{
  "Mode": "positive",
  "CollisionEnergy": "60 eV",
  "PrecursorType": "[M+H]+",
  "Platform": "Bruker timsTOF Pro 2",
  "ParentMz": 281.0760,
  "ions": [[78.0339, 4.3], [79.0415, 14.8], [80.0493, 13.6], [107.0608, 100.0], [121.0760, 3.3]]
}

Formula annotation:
C13H13FN2O2S
Substructures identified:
aniline nitrogen; sulfonamide; benzene ring; pyridine; aryl fluoride
Which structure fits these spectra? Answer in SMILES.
c1(N(CC)S(=O)(=O)c2ccccc2F)ccncc1
